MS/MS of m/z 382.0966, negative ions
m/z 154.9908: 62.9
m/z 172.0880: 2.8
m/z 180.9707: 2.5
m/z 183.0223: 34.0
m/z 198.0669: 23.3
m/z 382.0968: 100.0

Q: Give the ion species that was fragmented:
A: [M-H]-
Q: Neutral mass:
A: 383.1037
Q: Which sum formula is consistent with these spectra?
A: C20H18ClN3O3
Q: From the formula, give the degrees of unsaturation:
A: 13
Q: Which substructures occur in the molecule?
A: amide; benzene ring; imidazole; aryl chloride
Q: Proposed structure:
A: c1cc(Cn2ccnc2)cc(NC(=O)Cc2cc(Cl)c3c(c2)OCCO3)c1
Q: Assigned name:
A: 2-(8-chloro-2,3-dihydro-1,4-benzodioxin-6-yl)-N-{3-[(1H-imidazol-1-yl)methyl]phenyl}acetamide
Q: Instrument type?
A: Bruker timsTOF Pro 2
Q: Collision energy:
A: 20/40/60 eV combined
Q: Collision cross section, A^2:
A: 202.1
